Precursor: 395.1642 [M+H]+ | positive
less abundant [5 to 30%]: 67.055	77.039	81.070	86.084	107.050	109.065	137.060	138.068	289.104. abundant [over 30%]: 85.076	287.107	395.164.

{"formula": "C19H26N2O5S", "rdbe": "8", "name": "2-(cyclopent-2-en-1-yl)-1-[4-(2,5-dimethoxybenzenesulfonyl)piperazin-1-yl]ethan-1-one", "smiles": "COc1ccc(OC)c(S(=O)(=O)N2CCN(C(=O)CC3C=CCC3)CC2)c1", "instrument": "Bruker timsTOF Pro 2", "collision_energy": "20/40/60 eV combined", "ccs": "192.7"}
